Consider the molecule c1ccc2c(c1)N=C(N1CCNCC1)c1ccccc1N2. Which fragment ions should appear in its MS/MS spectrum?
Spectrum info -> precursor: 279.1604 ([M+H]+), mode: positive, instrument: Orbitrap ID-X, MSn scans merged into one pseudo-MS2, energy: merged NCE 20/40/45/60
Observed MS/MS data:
# ProductMz	Rel. Int.	Annotation
193.0761	100	C13H9N2+
279.1605	67	C17H19N4+
192.0683	34	C13H8N2+
236.1187	26	C15H14N3+
219.0919	15	C15H11N2+
166.0652	14	C12H8N+
70.0649	11	C4H8N+
139.0542	10
210.1028	9	C13H12N3+
164.0495	6	C12H6N+
140.0495	5	C10H6N+
262.1341	5	C17H16N3+
218.0840	4	C15H10N2+
165.0574	4	C12H7N+
191.0605	4	C13H7N2+
90.0338	4	C6H4N+
184.0759	3
220.0871	3	C14H10N3+
194.0839	2	C13H10N2+
